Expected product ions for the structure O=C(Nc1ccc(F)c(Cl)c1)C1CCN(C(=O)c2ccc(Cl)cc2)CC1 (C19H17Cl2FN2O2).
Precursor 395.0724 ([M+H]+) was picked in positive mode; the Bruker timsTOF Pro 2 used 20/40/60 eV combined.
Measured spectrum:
111.0003 (33)
138.9957 (100)
196.0337 (2) [C10H8ClFN+]
222.0686 (16)
250.0633 (17) [C13H13ClNO2+]
395.0722 (35) [C19H18Cl2FN2O2+]
CCS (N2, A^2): 195.1
